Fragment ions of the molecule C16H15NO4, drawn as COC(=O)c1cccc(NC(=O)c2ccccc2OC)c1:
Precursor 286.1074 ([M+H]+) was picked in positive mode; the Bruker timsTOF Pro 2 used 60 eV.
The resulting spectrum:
intermediate [5-30%]: [79.054 / 105.034 / 120.021]
dominant [>30%]: [77.039 / 92.026 / 135.045]
